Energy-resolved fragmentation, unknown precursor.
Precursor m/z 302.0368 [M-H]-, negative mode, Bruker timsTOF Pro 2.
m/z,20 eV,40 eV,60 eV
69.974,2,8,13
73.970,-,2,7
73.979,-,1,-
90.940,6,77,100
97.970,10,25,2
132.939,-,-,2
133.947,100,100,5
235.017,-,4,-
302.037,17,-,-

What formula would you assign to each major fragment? 133.947 C3HClNOS-, 97.970 C3NOS-, 69.974 C2NS-. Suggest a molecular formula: C11H14ClN3O3S. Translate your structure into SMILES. CNC(=O)C1CCCCN1C(=O)c1snc(O)c1Cl.
